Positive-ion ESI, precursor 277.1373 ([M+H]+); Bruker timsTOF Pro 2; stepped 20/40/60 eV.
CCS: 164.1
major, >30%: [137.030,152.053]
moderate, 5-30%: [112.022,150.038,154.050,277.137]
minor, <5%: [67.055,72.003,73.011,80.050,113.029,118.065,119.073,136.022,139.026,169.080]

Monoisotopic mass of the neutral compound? 276.1296. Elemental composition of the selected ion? C15H21N2OS+. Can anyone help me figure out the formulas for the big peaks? 152.053 C8H10NS+, 150.038 C8H8NS+, 137.030 C7H7NS+, 113.029 C5H7NS+, 112.022 C5H6NS+. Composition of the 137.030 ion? C7H7NS+. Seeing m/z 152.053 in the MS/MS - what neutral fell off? C7H11NO. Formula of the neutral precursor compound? C15H20N2OS. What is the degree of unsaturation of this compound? 7. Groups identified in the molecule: amide; thiazole. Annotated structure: Cc1csc(C(NC(=O)CC2C=CCC2)C2CC2)n1.
